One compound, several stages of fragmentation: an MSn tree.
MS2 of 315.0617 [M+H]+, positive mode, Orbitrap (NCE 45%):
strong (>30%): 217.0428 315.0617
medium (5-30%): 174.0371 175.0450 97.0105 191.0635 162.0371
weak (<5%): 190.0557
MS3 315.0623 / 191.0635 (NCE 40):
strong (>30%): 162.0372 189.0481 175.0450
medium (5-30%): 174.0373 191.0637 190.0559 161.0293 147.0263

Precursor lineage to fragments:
C16H15N2OS2+, minus C6H4OS gives C10H11N2S+
1. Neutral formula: C16H14N2OS2
2. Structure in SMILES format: O=C(Cc1ccsc1)NCc1ccnc(-c2cccs2)c1
